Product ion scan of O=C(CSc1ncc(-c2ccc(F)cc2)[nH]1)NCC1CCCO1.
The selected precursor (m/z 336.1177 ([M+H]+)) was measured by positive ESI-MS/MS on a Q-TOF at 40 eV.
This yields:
strong (>30%): 193.024 [C9H6FN2S+] 135.048 207.039 [C10H8FN2S+]
medium (5-30%): 235.034 [C11H8FN2OS+] 166.012 163.067 [C9H8FN2+]
weak (<5%): 85.066 [C5H9O+] 102.092 [C5H12NO+]
